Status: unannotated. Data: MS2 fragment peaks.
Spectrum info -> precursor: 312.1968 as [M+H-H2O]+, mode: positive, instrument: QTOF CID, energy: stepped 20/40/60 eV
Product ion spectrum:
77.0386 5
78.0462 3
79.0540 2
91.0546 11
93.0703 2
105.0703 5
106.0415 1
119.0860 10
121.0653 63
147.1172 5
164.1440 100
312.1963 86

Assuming [M+H-H2O]+, subtracting the adduct gives 312.1968 + 17.0033 = 329.2001 Da for the neutral.
Within 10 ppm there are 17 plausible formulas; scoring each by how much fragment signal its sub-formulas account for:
C17H28FNO4 -0.5 ppm, 98%
C20H27NO3 +3.0 ppm, 98%
C14H28N5O2P +6.2 ppm, 98%
C13H24FN7O2 +7.7 ppm, 100%
Tied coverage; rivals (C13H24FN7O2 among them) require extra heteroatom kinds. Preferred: C20H27NO3, +3.0 ppm, RDBE 8.
Interpretation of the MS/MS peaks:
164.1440 C11H18N+, loss of C9H8O2
147.1172 C11H15+, loss of C9H11NO2
121.0653 C8H9O+, loss of C12H17NO; methoxybenzyl
119.0860 C9H11+, loss of C11H15NO2
105.0703 C8H9+, loss of C12H17NO2
91.0546 C7H7+, loss of C13H19NO2; benzyl/tropylium
78.0462 C6H6+, loss of C14H20NO2
77.0386 C6H5+, loss of C14H21NO2; phenyl
Our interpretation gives N-[(2-hydroxyadamantan-2-yl)methyl]-2-(4-methoxyphenyl)acetamide (C20H27NO3): COc1ccc(CC(=O)NCC2(O)C3CC4CC(C3)CC2C4)cc1
